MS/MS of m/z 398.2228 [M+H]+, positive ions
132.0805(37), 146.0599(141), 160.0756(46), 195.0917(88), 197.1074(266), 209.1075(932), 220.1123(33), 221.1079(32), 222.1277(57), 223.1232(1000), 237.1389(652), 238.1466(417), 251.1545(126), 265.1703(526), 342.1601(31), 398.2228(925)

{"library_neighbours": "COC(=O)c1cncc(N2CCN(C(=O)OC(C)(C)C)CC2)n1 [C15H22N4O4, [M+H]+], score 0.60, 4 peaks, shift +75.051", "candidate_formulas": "C26H27N3O (+0.3 ppm), C15H29F6N3O2 (-2.2 ppm), C17H33ClFN3O4 (+2.9 ppm), C16H28FN9S (-4.3 ppm), C10H27F4N9O3 (-4.5 ppm); 31 CHNOPSFCl formulas within 5 ppm", "formula": "C26H27N3O", "smiles": "CC1(C)CCN(CCOc2ccc3[nH]ccc3c2)c2ccc(-c3cccnc3)cc21", "name": "STAT5-IN-2", "instrument": "Orbitrap ID-X", "collision_energy": "merged NCE 20/45/60"}
